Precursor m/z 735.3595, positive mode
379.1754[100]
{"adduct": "[2M+Na]+", "formula": "C19H24N4O3", "precursor_ion": "C38H48N8NaO6+", "instrument": "Bruker timsTOF Pro 2", "collision_energy": "20 eV", "ccs": "254.9"}
